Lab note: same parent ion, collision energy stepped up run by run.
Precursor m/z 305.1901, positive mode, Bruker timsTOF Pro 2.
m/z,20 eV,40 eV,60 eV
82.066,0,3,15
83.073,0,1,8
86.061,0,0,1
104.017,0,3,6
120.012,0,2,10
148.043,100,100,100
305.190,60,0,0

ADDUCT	[M+H]+
FORMULA	C14H28N2O3S
SMILES	S1(=O)(=O)CCN(CC(=O)N(CC(C)C)CC(C)C)CC1
